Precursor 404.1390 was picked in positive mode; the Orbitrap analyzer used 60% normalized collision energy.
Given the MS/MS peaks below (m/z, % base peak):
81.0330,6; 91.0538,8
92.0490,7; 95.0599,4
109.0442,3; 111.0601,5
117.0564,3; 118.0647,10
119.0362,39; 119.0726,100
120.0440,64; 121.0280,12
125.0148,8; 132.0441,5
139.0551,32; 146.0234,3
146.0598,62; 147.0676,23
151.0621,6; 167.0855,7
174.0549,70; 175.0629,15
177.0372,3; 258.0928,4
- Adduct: [M+H]+
- Provide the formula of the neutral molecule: C23H18FN3O3
- What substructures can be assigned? amide, benzene ring, aryl fluoride
- Output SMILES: CC(Oc1ccccc1F)C(=O)Nc1ccc(-c2nc(-c3ccccc3)no2)cc1
- Which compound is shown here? 2-(2-fluorophenoxy)-N-[4-(3-phenyl-1,2,4-oxadiazol-5-yl)phenyl]propanamide
